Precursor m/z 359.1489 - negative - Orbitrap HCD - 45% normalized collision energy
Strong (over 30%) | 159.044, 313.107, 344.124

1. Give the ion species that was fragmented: [M-H]-
2. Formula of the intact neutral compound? C20H24O6
3. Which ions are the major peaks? 344.124 C19H20O6-; 313.107 C18H17O5-; 159.044 C10H7O2-
4. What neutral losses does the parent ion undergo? CH3 (a methyl radical) to 344.124
5. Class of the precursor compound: Aryltetralin lignans
6. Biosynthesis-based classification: Shikimates and Phenylpropanoids; Lignans; Arylnaphthalene and aryltetralin lignans
7. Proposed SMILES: COc1cc(C2c3cc(O)c(OC)cc3CC(CO)C2CO)ccc1O
8. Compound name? Isolariciresinol
9. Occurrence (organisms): Rubia yunnanensis, Taxus cuspidata and others
